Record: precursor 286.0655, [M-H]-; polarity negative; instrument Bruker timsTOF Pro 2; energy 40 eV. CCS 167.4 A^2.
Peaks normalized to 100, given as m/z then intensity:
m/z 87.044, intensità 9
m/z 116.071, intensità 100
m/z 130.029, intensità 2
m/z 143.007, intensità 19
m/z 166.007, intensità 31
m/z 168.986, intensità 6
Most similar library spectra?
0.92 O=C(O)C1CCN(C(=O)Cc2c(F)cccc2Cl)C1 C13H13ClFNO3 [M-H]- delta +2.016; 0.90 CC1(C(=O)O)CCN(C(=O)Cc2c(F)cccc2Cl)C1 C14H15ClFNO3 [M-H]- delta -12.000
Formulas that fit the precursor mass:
C13H15ClFNO3 (+1.1 ppm), C9H16F2NO5P (-2.2 ppm), C8H15F2N3O4S (-8.2 ppm); 40 CHNOPSFCl formulas within 10 ppm
Predicted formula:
C13H15ClFNO3
What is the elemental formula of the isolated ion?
C13H14ClFNO3-
For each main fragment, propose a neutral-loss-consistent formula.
168.986 C8H3ClFO-, 166.007 C8H5ClNO-, 143.007 C7H5ClF-, 116.071 C5H10NO2-, 87.044 C4H7O2-
How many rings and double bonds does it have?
6
Best-matching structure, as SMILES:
CC(C)(CNC(=O)Cc1c(F)cccc1Cl)C(=O)O
